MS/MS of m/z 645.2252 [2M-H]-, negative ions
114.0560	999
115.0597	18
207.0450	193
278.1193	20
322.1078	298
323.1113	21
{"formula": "C19H17NO4", "fragments": "322.1078 C19H16NO4-, 207.0450 C14H7O2-, 114.0560 C5H8NO2-", "rdbe": "12", "smiles": "O=C(Cc1cc2c(ccc3ccccc32)o1)NC1CC(C(=O)O)C1", "name": "(1s,3s)-3-(2-{naphtho[2,1-b]furan-2-yl}acetamido)cyclobutane-1-carboxylic acid", "instrument": "Bruker timsTOF Pro 2", "collision_energy": "60 eV", "ccs": "244.1"}
